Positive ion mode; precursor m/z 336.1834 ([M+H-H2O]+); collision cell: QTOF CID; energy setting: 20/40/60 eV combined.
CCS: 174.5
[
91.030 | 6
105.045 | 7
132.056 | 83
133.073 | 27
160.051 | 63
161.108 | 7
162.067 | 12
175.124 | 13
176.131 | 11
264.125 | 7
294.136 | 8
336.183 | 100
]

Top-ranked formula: C19H23N5O2
Top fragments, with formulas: 175.124 C11H15N2+; 160.051 C8H6N3O+; 132.056 C7H6N3+
SMILES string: COc1ccccc1N1CCN(C(=O)Nc2cnc(C3CC3)nc2)CC1
